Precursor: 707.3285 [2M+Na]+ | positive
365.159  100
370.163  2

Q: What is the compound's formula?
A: C18H22N4O3
Q: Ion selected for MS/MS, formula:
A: C36H44N8NaO6+
Q: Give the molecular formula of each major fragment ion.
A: 365.159 C18H22N4NaO3+
Q: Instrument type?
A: Bruker timsTOF Pro 2
Q: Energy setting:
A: 20/40/60 eV combined
Q: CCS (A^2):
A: 279.3
